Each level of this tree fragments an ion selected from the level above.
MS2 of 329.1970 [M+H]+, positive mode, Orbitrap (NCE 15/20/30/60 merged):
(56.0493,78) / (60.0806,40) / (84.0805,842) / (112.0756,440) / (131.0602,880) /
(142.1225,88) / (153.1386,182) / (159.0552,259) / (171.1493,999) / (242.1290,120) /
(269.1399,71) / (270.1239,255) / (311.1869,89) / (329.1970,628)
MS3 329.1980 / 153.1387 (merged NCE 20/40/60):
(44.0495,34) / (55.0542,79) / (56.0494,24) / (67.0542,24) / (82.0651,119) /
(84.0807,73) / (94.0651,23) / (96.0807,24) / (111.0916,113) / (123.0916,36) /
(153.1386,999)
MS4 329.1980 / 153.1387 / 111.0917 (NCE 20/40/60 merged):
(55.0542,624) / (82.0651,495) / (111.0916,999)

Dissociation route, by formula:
C18H25N4O2+, minus C9H8N2O2 gives C9H17N2+, minus C3H6 gives C6H11N2+
{"formula": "C18H24N4O2", "smiles": "[nH]1ncc2ccc(CC(=O)N3CCCC(C(=O)NCCC)C3)cc12"}
